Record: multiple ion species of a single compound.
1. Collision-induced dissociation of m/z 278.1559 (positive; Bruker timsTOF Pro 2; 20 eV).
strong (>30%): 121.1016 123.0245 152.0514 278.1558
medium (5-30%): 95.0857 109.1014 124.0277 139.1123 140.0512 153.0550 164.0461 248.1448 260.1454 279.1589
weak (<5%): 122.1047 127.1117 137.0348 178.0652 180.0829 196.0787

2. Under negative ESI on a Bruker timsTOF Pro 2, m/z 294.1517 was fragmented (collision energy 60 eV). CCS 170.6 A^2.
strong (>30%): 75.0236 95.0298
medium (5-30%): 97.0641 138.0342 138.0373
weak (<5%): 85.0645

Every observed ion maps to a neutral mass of 295.1592 from 278.1559 as [M+H-H2O]+; 295.1590 from 294.1517 as [M-H]-.
{"formula": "C16H22FNO3", "fragments": "from the [M+H-H2O]+ precursor, 248.1448 C15H19FNO+, 152.0514 C8H7FNO+, 123.0245 C7H4FO+, 121.1016 C9H13+, 95.0857 C7H11+", "smiles": "CC(C)(CNC(=O)c1cccc(F)c1)C1(O)CCOCC1"}
